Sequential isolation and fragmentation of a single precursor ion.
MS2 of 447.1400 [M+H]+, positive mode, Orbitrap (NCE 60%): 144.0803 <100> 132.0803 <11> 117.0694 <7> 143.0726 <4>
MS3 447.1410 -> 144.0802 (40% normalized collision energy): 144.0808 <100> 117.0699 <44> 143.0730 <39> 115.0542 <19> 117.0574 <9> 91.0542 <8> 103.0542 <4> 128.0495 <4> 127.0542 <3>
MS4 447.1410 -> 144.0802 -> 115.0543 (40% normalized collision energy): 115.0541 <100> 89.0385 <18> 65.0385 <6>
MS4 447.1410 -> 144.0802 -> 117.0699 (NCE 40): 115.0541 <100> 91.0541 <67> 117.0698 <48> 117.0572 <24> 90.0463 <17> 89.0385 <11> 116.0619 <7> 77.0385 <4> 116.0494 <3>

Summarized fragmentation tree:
C22H27N2O4S2+ -(C12H17NO4S2)-> C10H10N+ -(CH3N)-> C9H7+
C22H27N2O4S2+ -(C12H17NO4S2)-> C10H10N+ -(CHN)-> C9H9+
{"formula": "C22H26N2O4S2", "smiles": "CCc1ccc(S(=O)(=O)C2CS(=O)(=O)CC2NCCc2c[nH]c3ccccc23)cc1"}
